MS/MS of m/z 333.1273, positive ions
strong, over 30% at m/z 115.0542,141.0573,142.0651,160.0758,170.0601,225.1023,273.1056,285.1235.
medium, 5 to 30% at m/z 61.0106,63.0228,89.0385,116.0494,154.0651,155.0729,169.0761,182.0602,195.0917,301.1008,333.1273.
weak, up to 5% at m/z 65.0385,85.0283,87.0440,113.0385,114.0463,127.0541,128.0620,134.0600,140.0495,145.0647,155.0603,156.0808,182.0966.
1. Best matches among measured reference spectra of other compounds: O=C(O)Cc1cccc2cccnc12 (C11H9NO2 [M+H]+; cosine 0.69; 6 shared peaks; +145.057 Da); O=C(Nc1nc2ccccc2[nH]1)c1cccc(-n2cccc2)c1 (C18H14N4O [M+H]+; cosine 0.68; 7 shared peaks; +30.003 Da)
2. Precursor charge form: [M+H]+
3. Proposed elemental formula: C17H20N2O3S
4. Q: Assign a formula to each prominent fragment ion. 285.1235 C16H17N2O3+; 273.1056 C15H17N2OS+; 225.1023 C14H13N2O+; 170.0601 C11H8NO+; 142.0651 C10H8N+
5. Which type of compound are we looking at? Organic acids and derivatives > Carboxylic acids and derivatives > Amino acids, peptides, and analogues
6. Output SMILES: COC(=O)C(CCSC)NC(=O)c1cccc(-n2cccc2)c1
7. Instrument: Orbitrap ID-X, MSn scans merged into one pseudo-MS2
8. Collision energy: stepped or merged NCE 15/20/40/60
